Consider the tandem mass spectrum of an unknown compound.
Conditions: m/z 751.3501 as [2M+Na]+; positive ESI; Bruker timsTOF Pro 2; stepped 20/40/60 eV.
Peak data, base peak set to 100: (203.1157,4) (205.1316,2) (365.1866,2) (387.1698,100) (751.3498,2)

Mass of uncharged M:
364.1798
What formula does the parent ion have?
C38H50F2N4NaO8+
For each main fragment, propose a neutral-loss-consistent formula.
203.1157 C10H16N2NaO+
Label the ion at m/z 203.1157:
C10H16N2NaO+
Neutral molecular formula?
C19H25FN2O4
Can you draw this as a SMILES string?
COc1ccc(OCC(=O)N2CCC(C(=O)N3CCCC3)CC2)cc1F
